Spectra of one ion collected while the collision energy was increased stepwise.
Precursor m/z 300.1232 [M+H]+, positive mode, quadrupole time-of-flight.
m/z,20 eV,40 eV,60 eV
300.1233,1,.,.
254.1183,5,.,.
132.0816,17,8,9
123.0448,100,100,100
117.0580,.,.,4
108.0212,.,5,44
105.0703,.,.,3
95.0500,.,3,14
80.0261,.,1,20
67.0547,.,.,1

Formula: C17H17NO4
Smiles: CCc1occc1C(=O)N1CCc2ccccc2C1C(=O)O
